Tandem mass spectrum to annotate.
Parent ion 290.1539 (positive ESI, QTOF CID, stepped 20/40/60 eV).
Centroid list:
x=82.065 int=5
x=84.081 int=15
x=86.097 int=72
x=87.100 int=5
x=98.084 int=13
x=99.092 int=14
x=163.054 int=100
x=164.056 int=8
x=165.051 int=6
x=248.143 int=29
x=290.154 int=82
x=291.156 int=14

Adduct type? [M+H]+
Based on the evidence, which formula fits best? C12H23N3O3S
Groups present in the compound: amide; sulfonamide; piperidine
Q: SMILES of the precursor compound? CC(=O)N1CCCN(S(=O)(=O)N2CCCCC2)CC1
